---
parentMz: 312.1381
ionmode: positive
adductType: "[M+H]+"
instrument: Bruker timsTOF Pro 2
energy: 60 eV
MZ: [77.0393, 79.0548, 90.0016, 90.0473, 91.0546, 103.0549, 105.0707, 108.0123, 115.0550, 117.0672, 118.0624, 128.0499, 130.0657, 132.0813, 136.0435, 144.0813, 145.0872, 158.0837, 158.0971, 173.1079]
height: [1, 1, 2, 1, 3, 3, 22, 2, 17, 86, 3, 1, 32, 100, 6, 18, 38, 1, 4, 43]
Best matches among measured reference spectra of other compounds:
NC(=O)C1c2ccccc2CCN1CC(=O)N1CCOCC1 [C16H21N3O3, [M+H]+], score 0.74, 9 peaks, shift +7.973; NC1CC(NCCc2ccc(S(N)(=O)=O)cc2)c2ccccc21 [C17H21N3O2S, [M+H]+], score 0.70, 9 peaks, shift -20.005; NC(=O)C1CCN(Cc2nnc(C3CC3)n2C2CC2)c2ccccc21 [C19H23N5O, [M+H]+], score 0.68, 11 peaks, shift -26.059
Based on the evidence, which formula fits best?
C14H21N3O3S
Note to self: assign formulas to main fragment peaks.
173.1079 C11H13N2+; 132.0813 C9H10N+; 130.0657 C9H8N+
Signature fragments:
91.0546 = benzyl/tropylium
Contained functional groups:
amide, tertiary amine, sulfonamide, benzene ring
Proposed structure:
CCS(=O)(=O)NCCN1CCc2ccccc2C1C(N)=O
